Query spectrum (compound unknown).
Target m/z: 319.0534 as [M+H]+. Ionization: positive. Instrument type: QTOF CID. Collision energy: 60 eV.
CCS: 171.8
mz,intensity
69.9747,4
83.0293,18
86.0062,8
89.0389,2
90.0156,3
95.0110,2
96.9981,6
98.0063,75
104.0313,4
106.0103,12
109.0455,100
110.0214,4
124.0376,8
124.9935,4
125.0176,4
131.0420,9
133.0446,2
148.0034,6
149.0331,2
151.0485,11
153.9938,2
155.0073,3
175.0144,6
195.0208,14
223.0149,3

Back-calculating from [M+H]+, 319.0534 - 1.0073 yields a neutral mass of 318.0461 Da.
Even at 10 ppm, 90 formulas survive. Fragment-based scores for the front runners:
C8H8F2N8O2S +0.7 ppm, 100%
C9H12FN6O2PS -0.9 ppm, 100%
C13H10F4N2OS +3.5 ppm, 100%
Peak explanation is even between C13H10F4N2OS and C8H8F2N8O2S. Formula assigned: C13H10F4N2OS (+3.5 ppm, RDBE 8).
The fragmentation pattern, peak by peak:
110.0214 C3H3F3N+, loss of C10H8FNOS
106.0103 C3H2F2NO+, loss of C10H9F2NS
98.0063 C4H4NS+, loss of C9H7F4NO
96.9981 C4H3NS+, loss of C9H8F4NO
90.0156 C3H2F2N+, loss of C10H9F2NOS
86.0062 C3H4NS+, loss of C10H7F4NO
Substructure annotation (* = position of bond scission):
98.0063 *Cc1ncc(*)s1
96.9981 *Cc1ncc(*)s1
86.0062 *c1cnc(*)s1
Pretty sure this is 2-[(4-fluorophenyl)methyl]-N-(2,2,2-trifluoroethyl)-1,3-thiazole-5-carboxamide, C13H10F4N2OS, SMILES O=C(NCC(F)(F)F)c1cnc(Cc2ccc(F)cc2)s1.
